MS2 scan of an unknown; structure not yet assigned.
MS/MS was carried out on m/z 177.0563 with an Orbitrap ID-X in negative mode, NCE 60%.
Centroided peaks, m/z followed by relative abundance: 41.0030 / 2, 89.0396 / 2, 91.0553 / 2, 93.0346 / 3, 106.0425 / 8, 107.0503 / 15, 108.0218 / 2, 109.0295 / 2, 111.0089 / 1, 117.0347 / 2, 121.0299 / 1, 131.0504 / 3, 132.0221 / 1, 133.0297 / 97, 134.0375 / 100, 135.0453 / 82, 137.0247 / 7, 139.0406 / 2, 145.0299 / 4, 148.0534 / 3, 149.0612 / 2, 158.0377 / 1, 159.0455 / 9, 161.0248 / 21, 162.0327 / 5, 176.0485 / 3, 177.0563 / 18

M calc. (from [M-H]-): 177.0563 + 1.0073 = 178.0636 Da
3 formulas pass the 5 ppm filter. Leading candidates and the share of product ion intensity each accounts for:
C7H11FO4 -3.1 ppm, 0%
C10H10O3 +3.3 ppm, 100%
C8H12F2S +4.5 ppm, 11%
Under C10H10O3, m/z 134.0375 reads as C8H6O2-; under C8H12F2S it has no valid formula.
C10H10O3 accounts for the largest share of fragment intensity and is selected (+3.3 ppm, RDBE 6).
Diagnostic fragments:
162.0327 C9H6O3-, loss of a methyl radical (CH3)
161.0248 C9H5O3-, loss of CH4
159.0455 C10H7O2-, loss of water (H2O)
145.0299 C9H5O2-, loss of CH4O
135.0453 C8H7O2-, loss of C2H2O
134.0375 C8H6O2-, loss of C2H3O
133.0297 C8H5O2-, loss of C2H4O
107.0503 C7H7O-, loss of C3H2O2
106.0425 C7H6O-, loss of C3H3O2
Candidate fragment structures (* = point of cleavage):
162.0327 *C(=O)C=Cc1ccc(O)c(O)c1
161.0248 *C(=O)C=Cc1ccc(O)c(O)c1
135.0453 *C=Cc1ccc(O)c(O)c1
134.0375 *C=Cc1ccc(O)c(O)c1
Biosynthetic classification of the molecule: Shikimates and Phenylpropanoids / Phenylpropanoids (C6-C3) / Cinnamic acids and derivatives
Taxa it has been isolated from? Inonotus obliquus, Inonotus hispidus
The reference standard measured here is Osmundacetone, C10H10O3, C(=CC(C)=O)c1ccc(O)c(O)c1.
